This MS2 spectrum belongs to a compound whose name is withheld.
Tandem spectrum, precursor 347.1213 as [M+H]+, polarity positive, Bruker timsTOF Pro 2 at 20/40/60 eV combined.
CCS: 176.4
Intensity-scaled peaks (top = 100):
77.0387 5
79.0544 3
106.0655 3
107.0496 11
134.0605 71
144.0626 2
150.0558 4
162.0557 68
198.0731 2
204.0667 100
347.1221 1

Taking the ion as [M+H]+, the neutral mass is 347.1213 - 1.0073 = 346.1140 Da.
90 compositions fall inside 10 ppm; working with C18H16F2N2O3 (+3.2 ppm; RDBE 11).
Sub-formulas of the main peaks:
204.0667 C11H10NO3+, loss of C7H7F2N
134.0605 C8H8NO+, loss of C10H9F2NO2
107.0496 C7H7O+, loss of C11H10F2N2O2
77.0387 C6H5+, loss of C12H12F2N2O3; phenyl
Correct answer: CN(C(=O)CCN1C(=O)COc2ccccc21)c1cc(F)ccc1F with formula C18H16F2N2O3
